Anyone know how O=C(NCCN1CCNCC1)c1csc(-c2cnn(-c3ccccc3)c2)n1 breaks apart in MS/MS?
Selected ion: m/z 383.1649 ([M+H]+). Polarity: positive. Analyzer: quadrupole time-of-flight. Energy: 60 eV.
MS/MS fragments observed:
**high, >30%** 170.072, 182.072, 253.055, 254.045
**mid, 5-30%** 169.064, 226.044
**low, <5%** 150.013, 297.080
